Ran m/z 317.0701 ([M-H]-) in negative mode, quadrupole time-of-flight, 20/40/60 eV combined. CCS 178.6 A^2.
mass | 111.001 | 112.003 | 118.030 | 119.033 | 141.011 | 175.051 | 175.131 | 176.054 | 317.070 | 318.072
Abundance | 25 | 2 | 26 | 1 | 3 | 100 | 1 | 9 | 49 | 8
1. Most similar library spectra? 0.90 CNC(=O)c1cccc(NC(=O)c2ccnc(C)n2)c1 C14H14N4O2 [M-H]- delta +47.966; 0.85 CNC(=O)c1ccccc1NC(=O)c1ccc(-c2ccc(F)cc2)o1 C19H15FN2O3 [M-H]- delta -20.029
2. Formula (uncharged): C16H15ClN2O3
3. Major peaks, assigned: 175.051 C9H7N2O2-; 118.030 C7H4NO-; 111.001 C6H4Cl-
4. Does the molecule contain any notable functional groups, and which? amide, methoxy, benzene ring, aryl chloride
5. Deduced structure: CNC(=O)c1cccc(NC(=O)c2cc(Cl)ccc2OC)c1
